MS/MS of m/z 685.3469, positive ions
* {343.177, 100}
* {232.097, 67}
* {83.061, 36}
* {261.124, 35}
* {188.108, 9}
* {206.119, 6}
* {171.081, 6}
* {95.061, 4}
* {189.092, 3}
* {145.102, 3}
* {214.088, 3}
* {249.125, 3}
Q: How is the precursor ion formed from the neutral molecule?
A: [2M+H]+
Q: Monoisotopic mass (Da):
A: 342.1692
Q: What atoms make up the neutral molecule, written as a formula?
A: C18H22N4O3
Q: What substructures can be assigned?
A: carboxylic acid; urea; benzene ring; piperidine; pyrazole
Q: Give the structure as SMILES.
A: c1ccc(C(=O)O)c(C2CCN(C(=O)NCc3c[nH]nc3C)CC2)c1
Q: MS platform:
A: Bruker timsTOF Pro 2
Q: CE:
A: stepped 20/40/60 eV
Q: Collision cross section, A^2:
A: 247.5
